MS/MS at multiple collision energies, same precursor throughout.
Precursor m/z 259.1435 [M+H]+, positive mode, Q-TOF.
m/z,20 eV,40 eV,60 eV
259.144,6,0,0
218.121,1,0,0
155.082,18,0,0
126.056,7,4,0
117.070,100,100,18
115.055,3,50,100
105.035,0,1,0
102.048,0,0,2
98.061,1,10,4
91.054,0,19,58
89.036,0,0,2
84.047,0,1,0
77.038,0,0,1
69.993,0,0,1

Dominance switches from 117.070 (C9H9+) to 115.055 (C9H7+) across the collision energy range.
1. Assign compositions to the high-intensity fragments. 155.082 C7H11N2O2+, 117.070 C9H9+, 115.055 C9H7+, 91.054 C7H7+
2. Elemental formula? C15H18N2O2
3. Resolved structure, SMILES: CN1CC(C(=O)NCC=Cc2ccccc2)CC1=O
4. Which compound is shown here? 1-methyl-5-oxo-N-(3-phenylprop-2-en-1-yl)pyrrolidine-3-carboxamide
